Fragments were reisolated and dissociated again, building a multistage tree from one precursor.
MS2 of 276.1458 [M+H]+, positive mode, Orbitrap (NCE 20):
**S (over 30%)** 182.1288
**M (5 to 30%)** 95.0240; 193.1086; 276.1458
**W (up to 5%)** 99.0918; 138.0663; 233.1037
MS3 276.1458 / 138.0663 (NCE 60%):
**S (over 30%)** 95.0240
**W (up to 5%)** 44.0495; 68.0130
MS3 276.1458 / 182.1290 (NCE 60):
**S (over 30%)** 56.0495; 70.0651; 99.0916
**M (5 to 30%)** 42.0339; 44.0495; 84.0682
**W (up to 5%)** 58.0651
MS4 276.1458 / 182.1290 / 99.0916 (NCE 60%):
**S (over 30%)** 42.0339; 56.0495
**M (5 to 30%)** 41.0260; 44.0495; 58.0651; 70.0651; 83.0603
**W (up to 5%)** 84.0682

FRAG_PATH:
C13H18N5O2+, minus C7H10N2O gives C6H8N3O+
C13H18N5O2+, minus C4H2N2O gives C9H16N3O+, minus C4H5NO gives C5H11N2+
formula: C13H17N5O2
smiles: Cc1cc(CN2CCN(C(=O)c3cn[nH]c3)CC2)no1
